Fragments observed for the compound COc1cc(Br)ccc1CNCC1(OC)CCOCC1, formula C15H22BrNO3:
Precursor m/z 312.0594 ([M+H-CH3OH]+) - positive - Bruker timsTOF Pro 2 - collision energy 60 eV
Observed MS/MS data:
89.038 40 C7H5+
90.047 100 C7H6+
151.042 3
168.964 29 C7H6Br+
198.973 15 C8H8BrO+
